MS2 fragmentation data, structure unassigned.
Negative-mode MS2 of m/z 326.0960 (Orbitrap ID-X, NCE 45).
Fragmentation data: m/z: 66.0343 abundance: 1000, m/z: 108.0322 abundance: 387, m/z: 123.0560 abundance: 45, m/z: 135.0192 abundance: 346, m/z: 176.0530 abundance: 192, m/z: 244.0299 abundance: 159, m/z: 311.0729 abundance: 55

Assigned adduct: [M-H]-. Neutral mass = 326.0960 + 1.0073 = 327.1033 Da.
For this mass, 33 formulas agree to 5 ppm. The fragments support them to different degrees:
C14H15F2N3O4 +0.7 ppm, 89%
C17H17N3O2S -2.7 ppm, 100%
C8H19FN7O2PS -3.0 ppm, 100%
C9H19ClFN7OS -3.5 ppm, 100%
C8H16F2N7O3P +3.8 ppm, 90%
Coverage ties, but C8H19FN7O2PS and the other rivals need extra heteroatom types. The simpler C17H17N3O2S is right (-2.7 ppm; RDBE 11).
Sub-formulas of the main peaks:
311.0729 C16H13N3O2S-, loss of a methyl radical (CH3)
244.0299 C12H8N2O2S-, loss of C5H8N
176.0530 C10H10NS-, loss of C7H6N2O2
135.0192 C6H3N2O2-, loss of C11H13NS
123.0560 C6H7N2O-, loss of C11H9NOS
108.0322 C5H4N2O-, loss of C12H12NOS
66.0343 C4H4N-, loss of C13H12N2O2S
Pieces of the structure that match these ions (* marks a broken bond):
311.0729 *Oc1ccc(NC(=O)CC(c2ccsc2)n2cccc2)cn1
244.0299 *Oc1ccc(NC(=O)CC(*)c2ccsc2)cn1
176.0530 *CC(c1ccsc1)n1cccc1
135.0192 *Oc1ccc(NC(*)=O)cn1
Match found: C17H17N3O2S / COc1ccc(NC(=O)CC(c2ccsc2)n2cccc2)cn1
